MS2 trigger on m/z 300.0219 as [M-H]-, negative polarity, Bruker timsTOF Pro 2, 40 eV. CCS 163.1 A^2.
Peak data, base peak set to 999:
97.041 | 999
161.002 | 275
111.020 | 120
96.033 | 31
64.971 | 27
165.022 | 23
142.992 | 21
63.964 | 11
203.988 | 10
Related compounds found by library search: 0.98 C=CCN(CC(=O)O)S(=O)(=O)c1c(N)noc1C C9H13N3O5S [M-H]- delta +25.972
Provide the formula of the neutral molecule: C11H12ClN3O3S
Give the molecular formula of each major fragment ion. 161.002 C4H5N2O3S-; 97.041 C4H5N2O-
Any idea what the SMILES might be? Cc1onc(N)c1S(=O)(=O)NCc1ccccc1Cl
